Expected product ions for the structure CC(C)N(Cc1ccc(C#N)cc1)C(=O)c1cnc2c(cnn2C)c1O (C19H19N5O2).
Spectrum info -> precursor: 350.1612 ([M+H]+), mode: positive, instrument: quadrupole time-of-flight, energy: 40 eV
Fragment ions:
- large (>30%): 176.046
- medium (5-30%): 116.050,175.062
- small (<5%): 93.045,120.057,132.056,133.077,148.052,265.108
